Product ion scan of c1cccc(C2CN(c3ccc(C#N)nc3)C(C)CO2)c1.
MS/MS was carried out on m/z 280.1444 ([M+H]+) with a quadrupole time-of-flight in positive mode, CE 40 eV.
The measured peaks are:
91.055 ... 392 (C7H7+), 103.055 ... 494 (C8H7+), 105.070 ... 269 (C8H9+), 117.047 ... 273, 119.048 ... 285 (C8H7O+), 132.056 ... 1000 (C7H6N3+), 144.056 ... 427 (C8H6N3+), 146.071 ... 347 (C8H8N3+), 160.087 ... 557 (C9H10N3+), 195.092 ... 242 (C13H11N2+)
222.103 ... 523 (C14H12N3+)
